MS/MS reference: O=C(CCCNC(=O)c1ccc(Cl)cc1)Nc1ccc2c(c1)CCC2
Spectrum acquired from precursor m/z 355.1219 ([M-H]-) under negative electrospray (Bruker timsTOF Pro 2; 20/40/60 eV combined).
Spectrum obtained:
strong (>30%): 132.0820 222.0330 355.1223
medium (5-30%): 111.0009 130.0662 154.0062 194.0375
weak (<5%): 129.0577 167.0263 178.0426 270.0688
